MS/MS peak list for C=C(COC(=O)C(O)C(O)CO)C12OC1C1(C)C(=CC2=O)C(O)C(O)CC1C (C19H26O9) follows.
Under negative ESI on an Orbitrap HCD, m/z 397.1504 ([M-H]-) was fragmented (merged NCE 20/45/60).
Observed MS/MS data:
dominant (above 30% of base peak): 397.1477, 75.0086, 163.0765, 135.0299 | intermediate (5-30%): 191.0710, 261.1118, 59.0136, 72.9929, 148.0529, 379.1372, 117.0194, 71.0136, 218.0946, 161.0608 | minor (below 5%): 173.0607, 44.9980
